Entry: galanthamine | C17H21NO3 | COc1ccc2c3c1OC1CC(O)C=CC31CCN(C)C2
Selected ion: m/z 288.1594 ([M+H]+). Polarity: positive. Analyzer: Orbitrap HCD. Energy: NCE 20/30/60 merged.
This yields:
strong (>30%): 198.067 [C13H10O2+] 213.091 [C14H13O2+] 231.101 [C14H15O3+] 288.159 [C17H22NO3+]
medium (5-30%): 58.065 [C3H8N+] 182.072 [C13H10O+] 183.044 [C12H7O2+] 225.091 [C15H13O2+]
